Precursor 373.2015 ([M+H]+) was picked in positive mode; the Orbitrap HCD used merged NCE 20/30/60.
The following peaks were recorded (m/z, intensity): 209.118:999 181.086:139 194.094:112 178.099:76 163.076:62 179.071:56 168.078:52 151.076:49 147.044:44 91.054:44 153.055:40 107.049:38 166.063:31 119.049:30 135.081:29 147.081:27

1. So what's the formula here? C22H28O5
2. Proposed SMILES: c1c(CC(C)Oc2ccc(CC=C)cc2OC)cc(OC)c(OC)c1OC
